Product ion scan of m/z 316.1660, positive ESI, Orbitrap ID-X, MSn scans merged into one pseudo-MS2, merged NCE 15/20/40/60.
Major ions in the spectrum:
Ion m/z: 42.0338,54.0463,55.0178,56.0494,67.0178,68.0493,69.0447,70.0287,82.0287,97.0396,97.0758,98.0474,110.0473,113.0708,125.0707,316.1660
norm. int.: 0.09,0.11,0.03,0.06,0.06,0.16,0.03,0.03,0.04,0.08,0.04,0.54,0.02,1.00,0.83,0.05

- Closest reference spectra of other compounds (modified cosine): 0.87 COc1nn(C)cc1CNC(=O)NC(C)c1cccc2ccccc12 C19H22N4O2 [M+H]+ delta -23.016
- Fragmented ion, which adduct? [M+H]+
- Candidate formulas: C8H23FN7O3P (+1.0 ppm), C17H21N3O3 (+1.4 ppm), C14H22FN3O4 (-2.3 ppm), C12H22ClN7O (+4.1 ppm); 17 CHNOPSFCl formulas within 5 ppm
- What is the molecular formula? C17H21N3O3
- Interpreted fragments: 125.0707 C6H9N2O+; 113.0708 C5H9N2O+; 98.0474 C4H6N2O+; 68.0493 C4H6N+; 54.0463 C4H6+
- SMILES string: COc1nn(C)cc1CNC(=O)C1(c2ccccc2)CC(O)C1
